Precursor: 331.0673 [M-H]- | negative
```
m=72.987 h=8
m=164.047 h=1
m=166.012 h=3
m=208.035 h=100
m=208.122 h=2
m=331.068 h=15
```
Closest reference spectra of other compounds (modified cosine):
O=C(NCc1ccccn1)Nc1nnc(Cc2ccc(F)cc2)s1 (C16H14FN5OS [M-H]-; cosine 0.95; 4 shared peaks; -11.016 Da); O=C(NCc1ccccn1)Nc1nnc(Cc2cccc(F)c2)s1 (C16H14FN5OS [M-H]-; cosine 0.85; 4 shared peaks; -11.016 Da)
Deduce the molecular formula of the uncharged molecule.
C15H13FN4O2S
Best-matching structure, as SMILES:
n1nc(Cc2ccc(F)cc2)sc1NC(=O)NCc1ccco1
Which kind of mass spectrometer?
Bruker timsTOF Pro 2
Energy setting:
20/40/60 eV combined
CCS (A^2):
183.6
